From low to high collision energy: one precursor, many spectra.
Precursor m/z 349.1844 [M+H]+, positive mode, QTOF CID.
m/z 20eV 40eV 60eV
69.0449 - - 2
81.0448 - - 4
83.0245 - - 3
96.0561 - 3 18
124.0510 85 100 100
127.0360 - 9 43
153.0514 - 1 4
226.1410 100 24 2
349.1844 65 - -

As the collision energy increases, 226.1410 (C13H18F2N+) gives way to 124.0510 (C5H6N3O+) as the dominant ion.
- Fragment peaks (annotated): 226.1410 C13H18F2N+; 127.0360 C7H5F2+; 124.0510 C5H6N3O+; 96.0561 C4H6N3+
- What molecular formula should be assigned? C18H22F2N4O
- Annotation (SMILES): Cn1nccc1NC(=O)N1CCC(CCc2ccc(F)cc2F)CC1
